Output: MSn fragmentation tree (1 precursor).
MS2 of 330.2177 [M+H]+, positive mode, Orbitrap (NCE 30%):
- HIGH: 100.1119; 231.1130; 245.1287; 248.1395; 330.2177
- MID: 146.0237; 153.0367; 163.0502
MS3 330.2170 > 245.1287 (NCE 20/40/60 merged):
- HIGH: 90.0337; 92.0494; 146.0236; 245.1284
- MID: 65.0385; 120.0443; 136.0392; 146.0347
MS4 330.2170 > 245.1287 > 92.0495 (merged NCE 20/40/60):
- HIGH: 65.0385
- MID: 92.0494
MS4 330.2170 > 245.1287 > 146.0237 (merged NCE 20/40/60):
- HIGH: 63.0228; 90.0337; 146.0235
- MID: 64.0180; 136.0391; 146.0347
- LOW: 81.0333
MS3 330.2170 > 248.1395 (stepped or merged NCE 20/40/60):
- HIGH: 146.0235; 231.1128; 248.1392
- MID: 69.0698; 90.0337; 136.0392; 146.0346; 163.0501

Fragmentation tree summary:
C19H28N3O2+ -(C5H11N)-> C14H17N2O2+ -(C8H11NO2)-> C6H6N+
C19H28N3O2+ -(C5H11N)-> C14H17N2O2+ -(C6H13N)-> C8H4NO2+
C19H28N3O2+ -(C6H10)-> C13H18N3O2+
Question: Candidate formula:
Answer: C19H27N3O2
Question: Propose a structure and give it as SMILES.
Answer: O=C(Nc1cccc(C(=O)N2CCCCC2)c1)NC1CCCCC1
Question: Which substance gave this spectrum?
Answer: N-cyclohexyl-N'-[3-(1-piperidinylcarbonyl)phenyl]urea
